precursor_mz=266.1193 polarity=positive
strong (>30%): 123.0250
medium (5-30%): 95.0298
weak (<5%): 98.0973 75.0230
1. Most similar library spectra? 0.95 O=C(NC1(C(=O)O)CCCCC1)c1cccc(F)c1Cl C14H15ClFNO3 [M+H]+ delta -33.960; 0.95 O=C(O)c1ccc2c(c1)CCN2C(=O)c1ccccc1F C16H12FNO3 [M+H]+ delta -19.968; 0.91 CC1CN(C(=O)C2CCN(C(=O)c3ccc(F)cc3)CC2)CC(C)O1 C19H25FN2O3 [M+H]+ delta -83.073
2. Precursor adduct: [M+H]+
3. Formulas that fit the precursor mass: C14H16FNO3 (+2.3 ppm), C9H17ClFN5O (+5.5 ppm), C14H19NO2S (-6.1 ppm), C12H13F2N5 (-7.1 ppm); 17 CHNOPSFCl formulas within 10 ppm
4. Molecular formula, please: C14H16FNO3
5. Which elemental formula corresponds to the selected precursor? C14H17FNO3+
6. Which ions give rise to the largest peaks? 123.0250 C7H4FO+; 98.0973 C6H12N+; 95.0298 C6H4F+
7. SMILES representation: c1(F)ccccc1C(=O)NC1(C(=O)O)CCCCC1
8. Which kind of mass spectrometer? Bruker timsTOF Pro 2
9. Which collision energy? 40 eV
10. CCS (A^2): 153.3
